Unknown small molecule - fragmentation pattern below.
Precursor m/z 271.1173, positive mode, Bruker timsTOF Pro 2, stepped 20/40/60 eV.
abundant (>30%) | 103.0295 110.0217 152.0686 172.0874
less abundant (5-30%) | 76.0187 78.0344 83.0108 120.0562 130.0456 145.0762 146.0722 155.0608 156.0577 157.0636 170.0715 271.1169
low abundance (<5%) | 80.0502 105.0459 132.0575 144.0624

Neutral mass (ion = [M+H]+): 271.1173 - 1.0073 = 270.1100 Da.
The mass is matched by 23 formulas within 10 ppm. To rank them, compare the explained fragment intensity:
C12H13F3N4 +2.9 ppm, 94%
C10H10N10 +3.8 ppm, 88%
C14H14N4O2 -6.1 ppm, 81%
C9H14F4N4O -1.3 ppm, 76%
In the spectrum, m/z 83.0108 is attributed to C2H2F3+ from C12H13F3N4, which C10H10N10 cannot reproduce.
Best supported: C12H13F3N4, mass error +2.9 ppm, RDBE 7.
Explaining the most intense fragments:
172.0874 C10H10N3+, loss of C2H4F3N
157.0636 C9H7N3+, loss of C3H7F3N
152.0686 C6H9F3N+, loss of C6H5N3
146.0722 C8H8N3+, loss of C4H6F3N
145.0762 C9H9N2+, loss of C3H5F3N2
130.0456 C6H6F2N+, loss of C6H8FN3
110.0217 C3H3F3N+, loss of C9H11N3
103.0295 C6H3N2+, loss of C6H11F3N2
83.0108 C2H2F3+, loss of C10H12N4
Fragment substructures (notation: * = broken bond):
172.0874 *C1CC(Nc2ncccc2C#N)C1
157.0636 *CC(C*)Nc1ncccc1C#N
152.0686 *C1CC(NCC(F)(F)F)C1
145.0762 *c1cccnc1NC1CC(*)C1
Structure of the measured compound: 2-({3-[(2,2,2-trifluoroethyl)amino]cyclobutyl}amino)pyridine-3-carbonitrile, C12H13F3N4, N#Cc1cccnc1NC1CC(NCC(F)(F)F)C1.
Stereochemical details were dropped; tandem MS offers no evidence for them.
